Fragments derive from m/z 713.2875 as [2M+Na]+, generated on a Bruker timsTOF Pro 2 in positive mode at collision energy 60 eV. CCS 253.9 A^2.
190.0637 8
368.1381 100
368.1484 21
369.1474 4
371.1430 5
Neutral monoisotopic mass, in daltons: 345.1489
MolecularFormula: C18H20FN3O3
Annotated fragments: 368.1381 C18H20FN3NaO3+; 190.0637 C9H10FNNaO+
Assigned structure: O=C(C1CCN(c2ccccc2F)C1)N1CC(c2cc(CO)on2)C1
Identify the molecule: (3-{1-[1-(2-fluorophenyl)pyrrolidine-3-carbonyl]azetidin-3-yl}-1,2-oxazol-5-yl)methanol
